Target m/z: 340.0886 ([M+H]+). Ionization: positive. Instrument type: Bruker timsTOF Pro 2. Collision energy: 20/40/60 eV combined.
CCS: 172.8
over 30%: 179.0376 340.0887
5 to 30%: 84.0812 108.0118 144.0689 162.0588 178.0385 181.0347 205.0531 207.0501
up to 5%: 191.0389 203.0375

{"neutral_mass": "339.0808", "candidate_formulas": "C15H18ClN3O2S (+1.5 ppm), C18H11F2N3O2 (-1.8 ppm), C10H13ClF3N7O (-2.6 ppm), C11H17NO11 (+3.4 ppm); 90 CHNOPSFCl formulas within 10 ppm", "formula": "C15H18ClN3O2S", "fragments": "205.0531 C11H10ClN2+, 179.0376 C9H8ClN2+, 162.0588 C6H12NO2S+, 144.0689 C9H8N2+, 84.0812 C5H10N+", "smiles": "CS(=O)(=O)N1CCC(Nc2ccnc3ccc(Cl)cc23)CC1"}
